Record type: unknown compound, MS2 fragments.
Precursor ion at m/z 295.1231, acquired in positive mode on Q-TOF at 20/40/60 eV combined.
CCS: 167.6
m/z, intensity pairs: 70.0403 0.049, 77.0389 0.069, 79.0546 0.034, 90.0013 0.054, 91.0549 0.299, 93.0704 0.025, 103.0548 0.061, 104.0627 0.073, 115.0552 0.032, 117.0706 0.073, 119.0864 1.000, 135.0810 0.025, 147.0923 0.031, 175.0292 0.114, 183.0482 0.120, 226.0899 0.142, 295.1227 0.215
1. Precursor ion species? [M+H]+
2. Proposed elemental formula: C13H18N4O2S
3. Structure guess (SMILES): Cc1cc(C)c(S(=O)(=O)NCCn2cncn2)c(C)c1
